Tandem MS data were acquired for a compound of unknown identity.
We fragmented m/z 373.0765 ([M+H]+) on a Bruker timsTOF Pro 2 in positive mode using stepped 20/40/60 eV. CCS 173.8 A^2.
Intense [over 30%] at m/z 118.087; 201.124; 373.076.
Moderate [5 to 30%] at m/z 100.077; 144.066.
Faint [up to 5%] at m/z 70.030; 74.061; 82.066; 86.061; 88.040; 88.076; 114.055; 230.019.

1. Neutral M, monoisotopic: 372.0685
2. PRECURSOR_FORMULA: C15H22BrN2O4+
3. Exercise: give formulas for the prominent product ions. 230.019 C9H13BrNO+; 201.124 C9H17N2O3+; 144.066 C6H10NO3+; 118.087 C5H12NO2+; 100.077 C5H10NO+; 88.040 C3H6NO2+; 70.030 C3H4NO+
4. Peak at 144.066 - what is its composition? C6H10NO3+
5. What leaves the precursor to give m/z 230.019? C6H9NO3
6. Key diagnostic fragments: 100.077 = methylene-morpholinium
7. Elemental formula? C15H21BrN2O4
8. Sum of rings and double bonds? 6
9. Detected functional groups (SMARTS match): alcohol; urea; benzene ring; morpholine; aryl bromide
10. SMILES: CC(CNC(=O)N1CCOC(CO)C1)Oc1ccccc1Br
